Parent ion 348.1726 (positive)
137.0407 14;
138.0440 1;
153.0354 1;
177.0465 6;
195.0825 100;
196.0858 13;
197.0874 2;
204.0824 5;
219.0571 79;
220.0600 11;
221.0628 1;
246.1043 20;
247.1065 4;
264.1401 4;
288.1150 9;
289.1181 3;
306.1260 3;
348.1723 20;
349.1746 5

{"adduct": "[M+H]+", "formula": "C18H22FN3O3", "fragments": "288.1150 C15H15FN3O2+; 246.1043 C13H13FN3O+; 204.0824 C12H11FNO+; 195.0825 C11H12FO2+; 137.0407 C8H6FO+", "smiles": "Cc1nc(C2CCCN2C(=O)c2ccc(F)c(COC(C)C)c2)no1", "name": "3-(1-{4-fluoro-3-[(propan-2-yloxy)methyl]benzoyl}pyrrolidin-2-yl)-5-methyl-1,2,4-oxadiazole", "instrument": "Bruker timsTOF Pro 2", "collision_energy": "20 eV", "ccs": "183.6"}
